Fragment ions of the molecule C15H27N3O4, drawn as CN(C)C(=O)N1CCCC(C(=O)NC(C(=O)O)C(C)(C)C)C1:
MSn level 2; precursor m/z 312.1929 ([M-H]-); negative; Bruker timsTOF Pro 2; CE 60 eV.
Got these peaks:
- MAJOR, >30%: 130.087 [C6H12NO2-]
- MODERATE, 5-30%: 88.038	113.071 [C5H9N2O-]	133.064	160.079	168.139 [C10H18NO-]
- MINOR, <5%: 69.033 [C4H5O-]	109.054 [C6H7NO-]	252.173 [C13H22N3O2-]
Collision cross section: 181.6
